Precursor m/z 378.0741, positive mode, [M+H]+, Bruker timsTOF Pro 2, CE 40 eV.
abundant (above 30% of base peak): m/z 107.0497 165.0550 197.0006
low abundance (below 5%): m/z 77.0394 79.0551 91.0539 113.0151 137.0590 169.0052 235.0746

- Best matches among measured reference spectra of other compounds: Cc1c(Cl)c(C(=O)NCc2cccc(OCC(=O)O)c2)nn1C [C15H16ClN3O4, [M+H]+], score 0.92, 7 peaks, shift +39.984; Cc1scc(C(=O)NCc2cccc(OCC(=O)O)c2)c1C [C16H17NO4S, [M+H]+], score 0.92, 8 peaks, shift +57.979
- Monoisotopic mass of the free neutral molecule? 377.0666
- Molecular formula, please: C18H16ClNO6
- Candidate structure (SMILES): O=C(O)COc1cccc(CNC(=O)c2cc(Cl)c3c(c2)OCCO3)c1
